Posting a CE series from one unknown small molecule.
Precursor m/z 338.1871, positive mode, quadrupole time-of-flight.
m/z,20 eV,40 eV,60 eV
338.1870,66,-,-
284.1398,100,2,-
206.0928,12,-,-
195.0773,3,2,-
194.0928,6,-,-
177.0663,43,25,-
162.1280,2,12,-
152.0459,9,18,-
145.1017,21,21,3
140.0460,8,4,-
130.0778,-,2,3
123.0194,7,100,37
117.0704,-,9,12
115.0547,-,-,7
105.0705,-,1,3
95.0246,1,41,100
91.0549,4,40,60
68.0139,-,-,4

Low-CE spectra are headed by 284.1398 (C16H18N3O2+); high-CE spectra are headed by 95.0246 (C4H3N2O+).
adduct: [M+H]+
fragments: 284.1398 C16H18N3O2+, 206.0928 C10H12N3O2+, 177.0663 C9H9N2O2+, 162.1280 C11H16N+, 152.0459 C6H6N3O2+, 145.1017 C11H13+, 123.0194 C5H3N2O2+, 117.0704 C9H9+
formula: C20H23N3O2
smiles: O=C(c1cnc(OCC2CC2)cn1)N1CCCC1Cc1ccccc1
